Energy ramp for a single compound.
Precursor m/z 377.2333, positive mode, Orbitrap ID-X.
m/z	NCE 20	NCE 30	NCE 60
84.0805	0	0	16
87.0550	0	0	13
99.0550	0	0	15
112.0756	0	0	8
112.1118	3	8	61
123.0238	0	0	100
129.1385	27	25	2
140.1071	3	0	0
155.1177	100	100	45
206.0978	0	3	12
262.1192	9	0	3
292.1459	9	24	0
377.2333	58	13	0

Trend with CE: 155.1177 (C8H15N2O+) dominant early, 123.0238 (C7H4FO+) dominant late.
Adduct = [M+H]+
Fragments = 292.1459 C15H19FN3O2+, 206.0978 C12H13FNO+, 155.1177 C8H15N2O+, 129.1385 C7H17N2+, 123.0238 C7H4FO+, 112.1118 C7H14N+, 99.0550 C4H7N2O+, 87.0550 C3H7N2O+
Formula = C20H29FN4O2
Smiles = O=C(NCCN1CCCCC1)NC1CCN(C(=O)c2ccccc2F)CC1
